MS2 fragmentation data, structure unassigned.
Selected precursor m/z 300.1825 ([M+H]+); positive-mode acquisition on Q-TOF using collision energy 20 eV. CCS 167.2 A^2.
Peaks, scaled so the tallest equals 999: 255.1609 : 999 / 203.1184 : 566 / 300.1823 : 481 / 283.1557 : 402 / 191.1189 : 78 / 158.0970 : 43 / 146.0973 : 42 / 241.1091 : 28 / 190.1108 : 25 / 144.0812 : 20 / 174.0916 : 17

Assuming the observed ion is [M+H]+, M is 300.1825 - 1.0073 = 299.1752 Da.
Candidates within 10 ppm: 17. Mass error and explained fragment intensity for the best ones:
C13H22FN5O2 -1.8 ppm, 70%
C16H21N5O +2.0 ppm, 100%
C12H26FNO6 +2.7 ppm, 64%
C15H25NO5 +6.5 ppm, 64%
Final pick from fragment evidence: C16H21N5O, at +2.0 ppm, RDBE 9.
Candidate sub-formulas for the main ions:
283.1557 C16H19N4O+, loss of ammonia (H3N)
255.1609 C15H19N4+, loss of formamide (or NH3 + CO) (CH3NO)
203.1184 C12H15N2O+, loss of C4H7N3
191.1189 C11H15N2O+, loss of C5H7N3
158.0970 C11H12N+, loss of C5H10N4O
146.0973 C10H12N+, loss of C6H10N4O
Final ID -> CCc1nc(CN2c3ccccc3C(C(N)=O)CC2C)n[nH]1 | C16H21N5O
